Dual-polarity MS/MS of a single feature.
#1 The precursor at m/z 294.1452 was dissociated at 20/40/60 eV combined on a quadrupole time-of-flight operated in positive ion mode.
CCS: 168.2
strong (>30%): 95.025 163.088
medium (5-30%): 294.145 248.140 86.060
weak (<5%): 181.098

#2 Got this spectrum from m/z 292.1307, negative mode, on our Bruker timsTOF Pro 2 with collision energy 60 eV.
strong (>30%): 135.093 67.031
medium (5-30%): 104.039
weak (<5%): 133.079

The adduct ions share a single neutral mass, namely 293.1379 from 294.1452 as [M+H]+, 293.1380 from 292.1307 as [M-H]-.
formula: C14H19N3O4
fragments: from the [M+H]+ precursor, 248.140 C13H18N3O2+, 163.088 C9H11N2O+, 95.025 C4H3N2O+, 86.060 C4H8NO+
smiles: C1CCC(n2ccc(C(=O)N3CCOCC3C(=O)O)n2)C1
